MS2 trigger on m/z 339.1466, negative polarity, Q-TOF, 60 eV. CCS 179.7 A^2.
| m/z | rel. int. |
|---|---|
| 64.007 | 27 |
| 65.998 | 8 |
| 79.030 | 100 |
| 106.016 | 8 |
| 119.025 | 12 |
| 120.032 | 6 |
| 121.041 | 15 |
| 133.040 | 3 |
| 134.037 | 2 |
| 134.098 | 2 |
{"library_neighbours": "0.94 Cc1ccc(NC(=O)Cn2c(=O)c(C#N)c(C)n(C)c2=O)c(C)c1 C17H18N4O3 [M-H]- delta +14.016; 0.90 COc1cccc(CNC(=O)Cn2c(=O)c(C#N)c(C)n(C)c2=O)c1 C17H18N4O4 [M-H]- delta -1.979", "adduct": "[M-H]-", "candidate_formulas": "C18H20N4O3 (+1.0 ppm), C13H23F3N4OS (-1.7 ppm), C13H21ClN8O (+3.5 ppm), C13H20F4N4O2 (+4.8 ppm); 51 CHNOPSFCl formulas within 10 ppm", "formula": "C18H20N4O3", "precursor_ion": "C18H19N4O3-", "fragments": "121.041 C6H5N2O-, 120.032 C6H4N2O-, 119.025 C6H3N2O-", "smiles": "CCc1cccc(C)c1NC(=O)Cn1c(=O)c(C#N)c(C)n(C)c1=O"}
